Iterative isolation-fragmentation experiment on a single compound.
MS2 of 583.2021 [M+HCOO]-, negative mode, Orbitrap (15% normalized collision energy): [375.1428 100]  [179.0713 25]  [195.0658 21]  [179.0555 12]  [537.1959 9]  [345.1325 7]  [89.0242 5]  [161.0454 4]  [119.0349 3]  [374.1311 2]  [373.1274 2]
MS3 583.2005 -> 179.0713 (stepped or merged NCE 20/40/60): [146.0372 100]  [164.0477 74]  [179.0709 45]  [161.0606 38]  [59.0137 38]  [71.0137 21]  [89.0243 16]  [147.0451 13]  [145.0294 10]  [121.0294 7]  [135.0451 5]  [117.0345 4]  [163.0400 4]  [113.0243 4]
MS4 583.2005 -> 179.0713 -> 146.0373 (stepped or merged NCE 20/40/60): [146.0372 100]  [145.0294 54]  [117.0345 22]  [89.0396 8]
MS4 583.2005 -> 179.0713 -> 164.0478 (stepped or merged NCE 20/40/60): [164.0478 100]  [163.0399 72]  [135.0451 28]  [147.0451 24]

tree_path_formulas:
C27H35O14- -(C17H24O11)-> C10H11O3- -(CH5O)-> C9H6O2-
C27H35O14- -(C17H24O11)-> C10H11O3- -(CH3)-> C9H8O3-
formula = C26H34O12
class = Lignan glycosides
np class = Shikimates and Phenylpropanoids > Lignans > Furanoid lignans
smiles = COc1cc(CC2(O)COC(c3ccc(OC4OC(CO)C(O)C(O)C4O)c(OC)c3)C2CO)ccc1O
name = Olivil 4'-O-beta-D-glucopyranoside
